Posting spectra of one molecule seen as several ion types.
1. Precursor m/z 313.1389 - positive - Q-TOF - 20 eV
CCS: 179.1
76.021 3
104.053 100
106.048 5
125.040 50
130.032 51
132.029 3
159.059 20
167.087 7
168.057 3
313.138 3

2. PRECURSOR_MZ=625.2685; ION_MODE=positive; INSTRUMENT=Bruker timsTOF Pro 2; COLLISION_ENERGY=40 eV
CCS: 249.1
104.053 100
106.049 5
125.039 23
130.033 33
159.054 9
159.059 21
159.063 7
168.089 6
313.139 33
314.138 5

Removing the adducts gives 312.1316 from 313.1389 as [M+H]+, 312.1306 from 625.2685 as [2M+H]+.
- Provide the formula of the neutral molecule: C15H21FN2O2S
- What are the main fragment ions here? from the [2M+H]+ precursor, 159.059 C6H11N2OS+, 104.053 C4H10NS+
- Resolved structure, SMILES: CC(C)Oc1ccc(CNC(=O)N2CCSCC2)cc1F
